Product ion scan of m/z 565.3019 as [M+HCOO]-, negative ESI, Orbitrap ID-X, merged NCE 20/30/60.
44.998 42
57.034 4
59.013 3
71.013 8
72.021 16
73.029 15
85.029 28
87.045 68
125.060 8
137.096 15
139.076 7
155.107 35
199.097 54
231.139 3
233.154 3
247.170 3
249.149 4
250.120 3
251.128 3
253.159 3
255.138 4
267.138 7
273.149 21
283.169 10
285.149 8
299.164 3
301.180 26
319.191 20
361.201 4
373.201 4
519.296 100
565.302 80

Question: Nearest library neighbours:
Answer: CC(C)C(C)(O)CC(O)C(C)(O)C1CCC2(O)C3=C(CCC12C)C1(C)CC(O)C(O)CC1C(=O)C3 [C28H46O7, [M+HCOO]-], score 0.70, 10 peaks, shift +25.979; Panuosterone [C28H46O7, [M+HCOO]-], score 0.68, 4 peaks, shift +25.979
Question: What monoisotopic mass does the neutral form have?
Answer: 520.3036
Question: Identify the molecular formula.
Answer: C29H44O8
Question: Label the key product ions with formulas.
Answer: 519.296 C29H43O8-, 199.097 C10H15O4-, 155.107 C9H15O2-, 87.045 C4H7O2-, 44.998 CHO2-
Question: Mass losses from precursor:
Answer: CH2O2 (formic acid from the adduct) to 519.296
Question: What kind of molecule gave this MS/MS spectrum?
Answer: Triterpenoids
Question: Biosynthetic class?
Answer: Terpenoids > Steroids > Ecdysteroids
Question: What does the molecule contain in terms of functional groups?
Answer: lactone; ketone; alcohol; steroid-type tetracycle
Question: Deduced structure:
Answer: CC1OC(=O)C(C)C1CC(O)C(C)(O)C1CCC2(O)C3=CC(=O)C4CC(O)C(O)CC4(C)C3CCC12C
Question: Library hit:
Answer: Cyasterone
Question: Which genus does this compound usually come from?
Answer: Ajuga
